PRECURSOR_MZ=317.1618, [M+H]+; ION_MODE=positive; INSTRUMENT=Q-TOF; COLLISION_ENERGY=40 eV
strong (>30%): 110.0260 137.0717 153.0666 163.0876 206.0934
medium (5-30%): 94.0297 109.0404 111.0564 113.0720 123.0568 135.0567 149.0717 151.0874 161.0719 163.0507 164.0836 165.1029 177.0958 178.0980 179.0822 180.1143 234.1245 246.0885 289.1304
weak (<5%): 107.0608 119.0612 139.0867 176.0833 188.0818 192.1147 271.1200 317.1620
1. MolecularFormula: C16H20N4O3
2. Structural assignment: CCOc1cccc(N2CCN(C(=O)c3cc(C)on3)CC2)n1
